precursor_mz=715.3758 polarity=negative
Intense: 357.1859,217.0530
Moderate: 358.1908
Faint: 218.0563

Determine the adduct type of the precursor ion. [2M-H]-
Neutral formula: C18H23FN6O
Formula, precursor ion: C36H45F2N12O2-
Equivalents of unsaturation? 10
Which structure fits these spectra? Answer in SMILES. c1cc(-c2n[nH]c(CNC(=O)N3CCC4(CCN(C)C4)C3)n2)ccc1F
Instrument: Bruker timsTOF Pro 2
Collision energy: stepped 20/40/60 eV
Collision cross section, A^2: 260.8
